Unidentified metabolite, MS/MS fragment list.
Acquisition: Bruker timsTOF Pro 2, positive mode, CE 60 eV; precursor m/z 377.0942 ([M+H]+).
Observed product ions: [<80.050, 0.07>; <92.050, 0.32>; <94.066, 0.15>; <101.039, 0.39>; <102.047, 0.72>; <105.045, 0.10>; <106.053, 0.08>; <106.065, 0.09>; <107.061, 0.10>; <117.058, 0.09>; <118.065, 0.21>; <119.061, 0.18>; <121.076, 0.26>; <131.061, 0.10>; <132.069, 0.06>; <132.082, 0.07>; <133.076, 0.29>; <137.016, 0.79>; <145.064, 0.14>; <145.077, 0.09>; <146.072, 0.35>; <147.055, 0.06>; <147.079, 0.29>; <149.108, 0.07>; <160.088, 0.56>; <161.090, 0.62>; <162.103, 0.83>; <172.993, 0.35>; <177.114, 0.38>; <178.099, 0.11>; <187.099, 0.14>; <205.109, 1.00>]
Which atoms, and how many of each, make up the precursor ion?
C18H19Cl2N4O+
Formula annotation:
C18H18Cl2N4O
How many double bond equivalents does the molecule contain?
11
Inferred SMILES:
Cc1cc(C(=O)NC(C)c2ccc(Cl)cc2Cl)c2c(C)nn(C)c2n1
Known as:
N-[1-(2,4-dichlorophenyl)ethyl]-1,3,6-trimethyl-1H-pyrazolo[3,4-b]pyridine-4-carboxamide
